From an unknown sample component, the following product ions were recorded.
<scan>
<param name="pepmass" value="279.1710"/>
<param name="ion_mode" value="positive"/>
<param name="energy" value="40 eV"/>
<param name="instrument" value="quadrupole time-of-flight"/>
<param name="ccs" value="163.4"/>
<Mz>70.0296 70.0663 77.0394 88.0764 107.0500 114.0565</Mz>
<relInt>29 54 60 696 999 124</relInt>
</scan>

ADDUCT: [M+H]+
FORMULA: C15H22N2O3
SMILES: CC(CCc1ccc(O)cc1)NC(=O)N1CCOCC1
